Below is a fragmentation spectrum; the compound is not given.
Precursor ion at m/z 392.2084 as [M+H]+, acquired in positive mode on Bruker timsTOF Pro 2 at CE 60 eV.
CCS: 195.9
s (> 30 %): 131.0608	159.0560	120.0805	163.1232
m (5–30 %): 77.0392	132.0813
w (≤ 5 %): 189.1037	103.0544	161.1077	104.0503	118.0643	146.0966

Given [M+H]+, one obtains M = 392.2084 - 1.0073 = 391.2011 Da.
Mass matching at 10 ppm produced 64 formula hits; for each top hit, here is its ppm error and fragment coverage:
C22H25N5O2 +0.8 ppm, 97%
C19H26FN5O3 -2.2 ppm, 99%
C17H26ClN9 +2.9 ppm, 99%
C20H30N3O3P -3.5 ppm, 99%
Coverage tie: C22H25N5O2 and C17H26ClN9. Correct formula C22H25N5O2, mass error +0.8 ppm, RDBE 13.
Main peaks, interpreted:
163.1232 C10H15N2+, loss of C12H11N3O2
159.0560 C9H7N2O+, loss of C13H19N3O
131.0608 C8H7N2+, loss of C14H19N3O2
120.0805 C8H10N+, loss of C14H16N4O2
77.0392 C6H5+, loss of C16H21N5O2; phenyl
Candidate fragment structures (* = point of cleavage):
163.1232 *N1CCN(c2ccccc2)CC1
159.0560 *C(=O)Cc1ccc2cn[nH]c2c1
131.0608 *Cc1ccc2cn[nH]c2c1
77.0392 *c1ccccc1
So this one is 2-(1H-indazol-6-yl)-N-[3-oxo-3-(4-phenylpiperazin-1-yl)propyl]acetamide, C22H25N5O2, with SMILES c1cc2cn[nH]c2cc1CC(=O)NCCC(=O)N1CCN(c2ccccc2)CC1.
